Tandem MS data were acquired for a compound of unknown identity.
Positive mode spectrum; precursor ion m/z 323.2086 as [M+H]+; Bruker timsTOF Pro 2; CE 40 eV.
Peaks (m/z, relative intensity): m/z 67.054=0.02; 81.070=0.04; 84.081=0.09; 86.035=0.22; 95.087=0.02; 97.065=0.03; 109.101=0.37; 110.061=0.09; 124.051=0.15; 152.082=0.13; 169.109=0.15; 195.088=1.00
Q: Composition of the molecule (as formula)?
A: C16H26N4O3
Q: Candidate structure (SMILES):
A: CC1(C)CC(C(=O)N2CCC(n3cn[nH]c3=O)CC2)C(C)(C)O1
